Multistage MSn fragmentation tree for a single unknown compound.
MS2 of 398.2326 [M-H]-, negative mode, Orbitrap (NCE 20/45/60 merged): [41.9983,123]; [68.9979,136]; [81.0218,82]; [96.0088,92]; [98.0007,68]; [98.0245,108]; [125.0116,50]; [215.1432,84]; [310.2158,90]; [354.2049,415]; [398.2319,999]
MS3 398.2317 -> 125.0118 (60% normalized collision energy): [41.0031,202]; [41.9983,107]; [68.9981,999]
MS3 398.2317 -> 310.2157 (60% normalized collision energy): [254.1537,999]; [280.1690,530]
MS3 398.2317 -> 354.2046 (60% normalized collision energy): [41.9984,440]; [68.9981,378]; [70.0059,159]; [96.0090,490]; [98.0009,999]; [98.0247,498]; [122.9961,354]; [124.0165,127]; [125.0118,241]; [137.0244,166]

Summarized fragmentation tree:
C24H32NO4- -(C19H29O)-> C5H3NO3-
C24H32NO4- -(C3H4O3)-> C21H28NO-
1. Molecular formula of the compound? C24H33NO4
2. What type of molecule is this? Pyrrolines
3. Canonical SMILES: CC=CC=CC1C=CC2CC(C)CCC2C1(C)C(O)=C1C(=O)NC(C(C)O)C1=O
4. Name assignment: Altersetin
